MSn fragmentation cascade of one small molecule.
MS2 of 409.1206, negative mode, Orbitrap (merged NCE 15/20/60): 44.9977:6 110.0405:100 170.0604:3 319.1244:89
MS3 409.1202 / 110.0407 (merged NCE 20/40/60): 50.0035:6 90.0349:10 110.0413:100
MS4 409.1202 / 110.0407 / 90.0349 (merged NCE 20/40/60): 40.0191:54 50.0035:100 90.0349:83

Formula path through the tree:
C22H18FN2O5-, minus C16H13NO5 gives C6H5FN-, minus FH gives C6H4N-
Adduct	[M+HCOO]-
Formula	C21H17FN2O3
Smiles	O=C(NCC1CN(c2ccc(F)cc2)C(=O)O1)c1cccc2ccccc12
